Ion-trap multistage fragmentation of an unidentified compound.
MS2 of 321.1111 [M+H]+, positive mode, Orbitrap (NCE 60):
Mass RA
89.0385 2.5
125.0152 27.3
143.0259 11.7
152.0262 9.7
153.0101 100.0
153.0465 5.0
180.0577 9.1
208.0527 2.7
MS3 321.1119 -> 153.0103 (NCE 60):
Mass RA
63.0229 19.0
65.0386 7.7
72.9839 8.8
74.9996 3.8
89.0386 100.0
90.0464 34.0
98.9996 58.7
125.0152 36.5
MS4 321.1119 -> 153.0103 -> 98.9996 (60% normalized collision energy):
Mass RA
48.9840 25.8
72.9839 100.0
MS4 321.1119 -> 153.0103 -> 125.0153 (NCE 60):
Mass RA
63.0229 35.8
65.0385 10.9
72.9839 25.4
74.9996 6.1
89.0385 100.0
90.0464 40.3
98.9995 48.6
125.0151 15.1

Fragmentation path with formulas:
C15H18ClN4O2+ -(C7H12N4O)-> C8H6ClO+ -(C3H2O)-> C5H4Cl+
C15H18ClN4O2+ -(C7H12N4O)-> C8H6ClO+ -(CO)-> C7H6Cl+
1. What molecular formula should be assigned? C15H17ClN4O2
2. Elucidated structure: Cc1cc(C(=O)NC(C)(Cn2cccn2)C(N)=O)ccc1Cl
